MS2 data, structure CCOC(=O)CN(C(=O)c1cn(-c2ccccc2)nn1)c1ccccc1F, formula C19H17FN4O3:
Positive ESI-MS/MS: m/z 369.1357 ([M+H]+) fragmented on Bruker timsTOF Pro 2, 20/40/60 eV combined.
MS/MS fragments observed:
# +++, >30%
104.0499; 116.0498; 267.0932
# ++, 5-30%
77.0391; 89.0390; 132.0447; 136.0561; 219.0919
